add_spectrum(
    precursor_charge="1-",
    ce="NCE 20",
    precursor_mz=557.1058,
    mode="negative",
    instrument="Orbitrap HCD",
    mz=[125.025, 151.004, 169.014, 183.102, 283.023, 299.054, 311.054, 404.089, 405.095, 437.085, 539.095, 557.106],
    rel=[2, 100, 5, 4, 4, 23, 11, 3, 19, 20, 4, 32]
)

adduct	[M-H]-
formula	C30H22O11
smiles	c1cc(O)ccc1C1(O)Oc2cc(O)c3c(c2C12Oc1cc(O)cc(O)c1C2=O)OC(c1ccc(O)cc1)C(O)C3
